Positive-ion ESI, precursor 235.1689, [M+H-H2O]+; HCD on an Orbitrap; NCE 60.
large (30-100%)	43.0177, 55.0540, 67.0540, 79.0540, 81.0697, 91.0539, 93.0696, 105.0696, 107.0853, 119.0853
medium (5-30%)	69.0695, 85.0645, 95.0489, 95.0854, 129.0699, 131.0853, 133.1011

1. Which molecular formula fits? C15H24O3
2. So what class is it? Fatty Acyls / Fatty acids and conjugates
3. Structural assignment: C(CC(C)=O)C(=C)C=CC(CCC(=O)O)C(C)C
